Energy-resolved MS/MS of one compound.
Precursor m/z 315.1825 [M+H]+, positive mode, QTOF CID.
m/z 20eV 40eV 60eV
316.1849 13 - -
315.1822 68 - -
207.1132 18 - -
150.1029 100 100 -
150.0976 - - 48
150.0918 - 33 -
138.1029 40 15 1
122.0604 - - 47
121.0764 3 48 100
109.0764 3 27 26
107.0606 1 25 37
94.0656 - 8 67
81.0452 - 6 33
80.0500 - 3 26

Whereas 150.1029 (C8H12N3+) is the most intense fragment under gentle conditions, 121.0764 (C7H9N2+) prevails under harsh ones.
{"fragments": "207.1132 C11H15N2O2+, 150.1029 C8H12N3+, 150.0918 C9H12NO+, 138.1029 C7H12N3+, 122.0604 C7H8NO+, 121.0764 C7H9N2+, 109.0764 C6H9N2+, 107.0606 C6H7N2+", "formula": "C17H22N4O2", "smiles": "CCOc1ccc(NC(=O)CN2Cc3c[nH]nc3C(C)C2)cc1"}
